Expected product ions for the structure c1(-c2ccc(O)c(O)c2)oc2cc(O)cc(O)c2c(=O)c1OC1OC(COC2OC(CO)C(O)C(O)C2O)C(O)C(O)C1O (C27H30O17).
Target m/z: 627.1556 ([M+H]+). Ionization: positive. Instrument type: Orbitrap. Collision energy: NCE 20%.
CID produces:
strong (>30%): 303.050 [C15H11O7+]
medium (5-30%): 85.028 [C4H5O2+] 145.049 [C6H9O4+]
weak (<5%): 97.028 [C5H5O2+] 127.038 [C6H7O3+] 163.060 [C6H11O5+]
